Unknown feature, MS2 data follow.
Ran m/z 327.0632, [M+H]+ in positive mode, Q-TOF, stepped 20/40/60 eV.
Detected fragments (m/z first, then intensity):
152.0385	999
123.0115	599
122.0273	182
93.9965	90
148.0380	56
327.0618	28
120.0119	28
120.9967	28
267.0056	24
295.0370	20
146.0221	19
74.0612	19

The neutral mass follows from [M+H]+ as 327.0632 - 1.0073 = 326.0559 Da.
At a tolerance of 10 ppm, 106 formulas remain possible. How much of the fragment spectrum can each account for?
C14H15FN2O2S2 +0.1 ppm, 100%
C8H14F4N2O5S -0.1 ppm, 100%
C9H7F5N6O2 +2.6 ppm, 100%
C15H11N4O3P -2.9 ppm, 100%
C11H13F3N2O4S +3.4 ppm, 100%
Fragment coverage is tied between C11H13F3N2O4S and C9H7F5N6O2; the assignment is C11H13F3N2O4S (+3.4 ppm, RDBE 5).
My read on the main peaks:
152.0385 C4H10NO3S+, loss of C7H4F3NO
148.0380 C6H5F3N+, loss of C5H9NO4S
123.0115 C3H7O3S+, loss of C8H7F3N2O
122.0273 C3H8NO2S+, loss of C8H6F3NO2
93.9965 CH4NO2S+, loss of C10H10F3NO2
Spectrum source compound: COCCS(=O)(=O)NCC(=O)Nc1ccc(F)c(F)c1F, C11H13F3N2O4S.
